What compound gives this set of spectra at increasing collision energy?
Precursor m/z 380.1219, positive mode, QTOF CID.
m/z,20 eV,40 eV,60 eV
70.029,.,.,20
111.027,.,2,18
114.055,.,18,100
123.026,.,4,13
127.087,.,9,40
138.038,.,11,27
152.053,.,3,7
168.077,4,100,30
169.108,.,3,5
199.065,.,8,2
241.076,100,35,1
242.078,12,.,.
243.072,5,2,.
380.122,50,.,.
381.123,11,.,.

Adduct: [M+H]+
Fragments: 241.076 C9H13N4O2S+, 138.038 C7H8NS+, 123.026 C7H7S+, 111.027 C6H7S+, 70.029 C3H4NO+
Formula: C16H21N5O2S2
Smiles: Cn1c(SCC(=O)N2CCc3sccc3C2)nnc1N1CCOCC1
